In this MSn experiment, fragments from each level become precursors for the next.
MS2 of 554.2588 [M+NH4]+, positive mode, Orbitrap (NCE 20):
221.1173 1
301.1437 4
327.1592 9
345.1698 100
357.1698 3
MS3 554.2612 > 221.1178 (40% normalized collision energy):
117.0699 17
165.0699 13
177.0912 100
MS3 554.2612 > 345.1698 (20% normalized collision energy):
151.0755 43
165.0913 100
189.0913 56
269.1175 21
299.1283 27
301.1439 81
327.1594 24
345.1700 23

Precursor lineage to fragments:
C27H40NO11+ -(C14H23NO8)-> C13H17O3+
C27H40NO11+ -(C7H15NO6)-> C20H25O5+
FORMULA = C27H36O11
CLASS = Phenylpropanoids and polyketides / 2-arylbenzofuran flavonoids
SMILES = COc1ccc(C2Oc3c(OC)cc(CCCO)cc3C2COC2OC(CO)C(O)C(O)C2O)cc1OC
